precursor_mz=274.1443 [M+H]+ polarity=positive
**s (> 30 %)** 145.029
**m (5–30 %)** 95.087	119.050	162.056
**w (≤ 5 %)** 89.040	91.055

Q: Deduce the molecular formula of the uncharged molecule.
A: C16H19NO3
Q: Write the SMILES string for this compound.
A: CC1(C)CC(NC(=O)c2coc3ccccc23)CCO1
Q: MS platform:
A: Bruker timsTOF Pro 2
Q: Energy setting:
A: 40 eV
Q: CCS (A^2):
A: 162.6
